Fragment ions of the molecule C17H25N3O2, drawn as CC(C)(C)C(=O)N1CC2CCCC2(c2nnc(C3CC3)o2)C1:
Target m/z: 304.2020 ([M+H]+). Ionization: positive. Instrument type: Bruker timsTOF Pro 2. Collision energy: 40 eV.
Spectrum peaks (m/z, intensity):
Tall (> 30 %): m/z 220.1451 [C12H18N3O+]	177.1030 [C10H13N2O+]
Medium (5–30 %): m/z 191.1187 [C11H15N2O+]	152.1192 [C8H14N3+]	135.0926 [C8H11N2+]	110.0975 [C7H12N+]	108.0815 [C7H10N+]
Short (≤ 5 %): m/z 123.0929 [C7H11N2+]
Collision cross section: 173.0
